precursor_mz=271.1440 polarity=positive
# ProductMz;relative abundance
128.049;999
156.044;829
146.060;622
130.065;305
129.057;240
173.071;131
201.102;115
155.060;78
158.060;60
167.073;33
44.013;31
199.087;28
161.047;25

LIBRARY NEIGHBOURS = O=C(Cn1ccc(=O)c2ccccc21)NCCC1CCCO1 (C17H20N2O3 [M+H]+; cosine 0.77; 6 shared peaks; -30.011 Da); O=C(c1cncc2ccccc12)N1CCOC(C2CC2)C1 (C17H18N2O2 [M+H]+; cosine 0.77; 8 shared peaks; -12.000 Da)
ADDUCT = [M+H]+
CANDIDATE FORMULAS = C16H18N2O2 (-0.4 ppm), C7H20FN6O2P (-0.8 ppm), C13H22ClF3 (+1.9 ppm), C11H18F4N2O (+4.4 ppm); 11 CHNOPSFCl formulas within 5 ppm
FORMULA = C16H18N2O2
PRECURSOR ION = C16H19N2O2+
FRAGMENTS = 173.071 C10H9N2O+, 156.044 C10H6NO+, 130.065 C9H8N+, 129.057 C9H7N+, 128.049 C9H6N+
RDBE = 9
SMILES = CCN(C(=O)c1ccc2cccnc2c1)C1CCOC1
INSTRUMENT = Orbitrap ID-X
COLLISION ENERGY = NCE 60%
